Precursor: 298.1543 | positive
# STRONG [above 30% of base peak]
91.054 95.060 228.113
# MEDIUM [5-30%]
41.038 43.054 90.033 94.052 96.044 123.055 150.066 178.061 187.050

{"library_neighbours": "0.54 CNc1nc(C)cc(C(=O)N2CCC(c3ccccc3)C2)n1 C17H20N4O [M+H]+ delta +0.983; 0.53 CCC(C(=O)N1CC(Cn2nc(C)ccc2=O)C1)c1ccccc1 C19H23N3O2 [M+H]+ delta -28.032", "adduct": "[M+H]+", "neutral_mass": "297.1477", "candidate_formulas": "C9H23N5O4S (-0.2 ppm), C17H19N3O2 (-2.4 ppm), C10H16FN9O (+2.8 ppm), C9H21ClFN7O (-3.3 ppm); 10 CHNOPSFCl formulas within 5 ppm", "formula": "C17H19N3O2", "rdbe": "10", "smiles": "CC(C)C(=O)Nc1cc(C(=O)NCc2ccccc2)ccn1", "instrument": "Orbitrap ID-X", "collision_energy": "60% (normalized)"}
